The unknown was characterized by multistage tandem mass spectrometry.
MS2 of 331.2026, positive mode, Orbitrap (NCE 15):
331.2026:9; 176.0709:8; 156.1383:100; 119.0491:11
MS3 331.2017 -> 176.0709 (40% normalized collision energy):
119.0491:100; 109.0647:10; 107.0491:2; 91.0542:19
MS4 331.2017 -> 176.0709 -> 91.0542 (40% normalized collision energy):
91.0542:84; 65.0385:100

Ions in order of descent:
C19H27N2O3+ -(C9H17NO)-> C10H10NO2+ -(C3H3NO2)-> C7H7+
So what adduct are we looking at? [M+H]+
Molecular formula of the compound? C19H26N2O3
What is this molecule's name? 2-methyl-N-{2-[3-(oxan-4-yl)pyrrolidin-1-yl]-2-oxoethyl}benzamide
SMILES: Cc1ccccc1C(=O)NCC(=O)N1CCC(C2CCOCC2)C1
